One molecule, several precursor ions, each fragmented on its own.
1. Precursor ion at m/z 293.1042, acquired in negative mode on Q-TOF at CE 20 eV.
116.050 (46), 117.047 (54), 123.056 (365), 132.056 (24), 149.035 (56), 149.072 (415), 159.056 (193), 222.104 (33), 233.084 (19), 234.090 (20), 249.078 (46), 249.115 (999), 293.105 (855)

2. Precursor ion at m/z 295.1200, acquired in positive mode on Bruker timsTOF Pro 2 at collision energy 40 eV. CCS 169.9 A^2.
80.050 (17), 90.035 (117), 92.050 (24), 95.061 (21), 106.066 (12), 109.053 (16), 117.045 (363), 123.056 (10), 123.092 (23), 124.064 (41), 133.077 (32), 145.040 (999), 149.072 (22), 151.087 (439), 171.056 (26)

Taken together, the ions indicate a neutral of 294.1115 from 293.1042 as [M-H]-, 294.1127 from 295.1200 as [M+H]+.
Formula	C16H14N4O2
Fragments	from the [M+H]+ precursor, 151.087 C8H11N2O+, 145.040 C8H5N2O+, 124.064 C6H8N2O+, 117.045 C7H5N2+, 90.035 C6H4N+
Name	7-{6-methyl-1H,2H,3H-pyrido[2,3-b][1,4]oxazine-1-carbonyl}-1H-indazole
Smiles	Cc1ccc2c(n1)OCCN2C(=O)c1cccc2cn[nH]c12
